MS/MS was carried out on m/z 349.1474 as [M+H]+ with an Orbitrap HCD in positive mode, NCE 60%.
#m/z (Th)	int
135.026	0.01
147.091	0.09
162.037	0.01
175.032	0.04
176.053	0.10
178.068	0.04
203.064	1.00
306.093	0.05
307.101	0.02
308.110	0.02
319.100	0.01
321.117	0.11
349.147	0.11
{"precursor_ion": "C20H21N4S+", "formula": "C20H20N4S", "smiles": "Cc1nc(-n2cnc3cc(C)c(C)cc32)c2c3c(sc2n1)CCCC3"}
